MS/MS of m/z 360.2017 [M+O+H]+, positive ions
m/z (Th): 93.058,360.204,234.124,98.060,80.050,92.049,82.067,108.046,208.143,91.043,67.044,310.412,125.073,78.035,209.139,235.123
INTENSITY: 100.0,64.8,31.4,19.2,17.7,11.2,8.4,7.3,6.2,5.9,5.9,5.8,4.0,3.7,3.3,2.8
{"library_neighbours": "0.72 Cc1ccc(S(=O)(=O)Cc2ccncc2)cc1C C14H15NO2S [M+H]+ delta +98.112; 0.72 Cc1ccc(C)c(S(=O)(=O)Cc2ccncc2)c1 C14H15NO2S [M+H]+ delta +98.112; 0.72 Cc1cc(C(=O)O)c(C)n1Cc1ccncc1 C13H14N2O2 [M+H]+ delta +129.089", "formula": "C18H25N5O2", "fragments": "98.060 C5H8NO+, 93.058 C6H7N+, 80.050 C5H6N+", "groups": "tertiary amine; urea; pyridine; piperidine", "smiles": "Cc1noc(C)c1CNC(=O)NC1CCN(Cc2ccccn2)CC1", "instrument": "Bruker timsTOF Pro 2", "collision_energy": "stepped 20/40/60 eV", "ccs": "192.7"}
